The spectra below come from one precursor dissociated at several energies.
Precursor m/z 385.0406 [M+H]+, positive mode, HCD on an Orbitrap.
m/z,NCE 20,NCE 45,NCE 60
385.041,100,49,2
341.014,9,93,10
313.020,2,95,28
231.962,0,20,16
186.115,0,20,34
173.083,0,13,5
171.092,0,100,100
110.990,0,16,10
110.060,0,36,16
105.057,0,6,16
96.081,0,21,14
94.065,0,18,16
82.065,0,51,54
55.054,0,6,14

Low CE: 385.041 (C15H18IN2O2+) most intense. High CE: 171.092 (C11H11N2+) most intense.
For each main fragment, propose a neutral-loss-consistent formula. 341.014 C13H14IN2O+; 313.020 C12H14IN2+; 231.962 C7H7IN+; 186.115 C12H14N2+; 173.083 C11H11NO+; 171.092 C11H11N2+; 110.060 C6H8NO+; 105.057 C7H7N+
Formula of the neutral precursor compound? C15H17IN2O2
Structure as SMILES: O=C1C(N2CCOCC2)=CCCN1c1ccc(I)cc1
